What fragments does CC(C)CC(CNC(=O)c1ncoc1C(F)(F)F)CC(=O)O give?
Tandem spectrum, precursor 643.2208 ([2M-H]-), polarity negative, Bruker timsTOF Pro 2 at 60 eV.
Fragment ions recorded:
strong (>30%): 136.0017 [C4HF3NO-] 179.0075 [C5H2F3N2O2-]
medium (5-30%): 65.9991 [C3NO-] 88.0017 321.1067 [C13H16F3N2O4-]
weak (<5%): 109.0045 [C4HN2O2-]
Ion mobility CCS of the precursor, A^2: 233.4
